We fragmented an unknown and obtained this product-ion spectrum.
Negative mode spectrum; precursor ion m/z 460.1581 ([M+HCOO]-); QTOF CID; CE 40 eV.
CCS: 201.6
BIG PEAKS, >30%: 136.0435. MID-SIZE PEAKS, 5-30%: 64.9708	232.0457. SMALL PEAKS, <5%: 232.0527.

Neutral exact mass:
415.1599
Precursor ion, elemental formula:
C19H30N3O6S2-
Annotate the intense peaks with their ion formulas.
232.0457 C9H14NO2S2-, 136.0435 C4H10NO2S-, 64.9708 HO2S-
Annotation, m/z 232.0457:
C9H14NO2S2-
What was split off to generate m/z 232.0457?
C10H16N2O4
Chemical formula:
C18H29N3O4S2
Hydrogen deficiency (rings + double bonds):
6
Moieties:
sulfonamide, urea, piperidine, thiophene
Structure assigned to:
N-{2-[5-(diethylsulfamoyl)thiophen-2-yl]ethyl}-1-oxa-7-azaspiro[3.5]nonane-7-carboxamide
Predicted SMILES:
CCN(CC)S(=O)(=O)c1ccc(CCNC(=O)N2CCC3(CCO3)CC2)s1
